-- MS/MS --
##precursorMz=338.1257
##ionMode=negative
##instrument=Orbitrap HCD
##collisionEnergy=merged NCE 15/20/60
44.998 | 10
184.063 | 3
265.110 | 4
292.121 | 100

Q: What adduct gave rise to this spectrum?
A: [M+HCOO]-
Q: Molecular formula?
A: C16H15N5O
Q: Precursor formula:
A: C17H16N5O3-
Q: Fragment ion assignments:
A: 292.121 C16H14N5O-, 265.110 C15H13N4O-
Q: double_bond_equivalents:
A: 12
Q: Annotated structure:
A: CC1=C(C(=O)Nc2cnn(-c3ncccc3C#N)c2)CCC1
